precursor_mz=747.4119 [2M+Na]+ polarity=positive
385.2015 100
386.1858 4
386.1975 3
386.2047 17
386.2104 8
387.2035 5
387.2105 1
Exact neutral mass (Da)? 362.2107. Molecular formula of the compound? C22H26N4O. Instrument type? Bruker timsTOF Pro 2. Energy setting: 40 eV. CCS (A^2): 270.1.
